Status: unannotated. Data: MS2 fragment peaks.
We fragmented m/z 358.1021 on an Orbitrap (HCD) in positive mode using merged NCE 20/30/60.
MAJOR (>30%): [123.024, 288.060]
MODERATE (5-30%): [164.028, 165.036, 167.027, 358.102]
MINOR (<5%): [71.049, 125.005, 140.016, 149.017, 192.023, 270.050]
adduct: [M+H]+
neutral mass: 357.0947
precursor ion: C18H17FN3O2S+
fragments: 288.060 C14H11FN3OS+, 164.028 C7H6N3S+, 123.024 C7H4FO+
formula: C18H16FN3O2S
rdbe: 12
groups: amide, benzene ring, thiazole, aryl fluoride
smiles: CCCC(=O)Nc1nc2ccc(NC(=O)c3ccccc3F)cc2s1
